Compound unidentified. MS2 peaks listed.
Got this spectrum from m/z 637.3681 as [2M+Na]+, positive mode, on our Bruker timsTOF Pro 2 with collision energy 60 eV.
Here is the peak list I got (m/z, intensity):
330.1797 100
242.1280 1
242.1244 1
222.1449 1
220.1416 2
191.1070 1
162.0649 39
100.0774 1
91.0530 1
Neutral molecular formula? C16H25N3O3
Compound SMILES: CCOC(=O)CC1(N(C)C(=O)c2cc(C)n[nH]2)CCCCC1
